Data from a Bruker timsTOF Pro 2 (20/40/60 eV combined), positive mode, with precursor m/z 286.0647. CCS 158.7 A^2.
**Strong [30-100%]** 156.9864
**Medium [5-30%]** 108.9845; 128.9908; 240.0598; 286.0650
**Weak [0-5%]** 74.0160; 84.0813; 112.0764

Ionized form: [M+H]+. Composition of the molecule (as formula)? C13H13ClFNO3. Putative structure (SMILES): N1(C(=O)c2ccc(Cl)cc2F)CCC(C)(C(=O)O)C1.
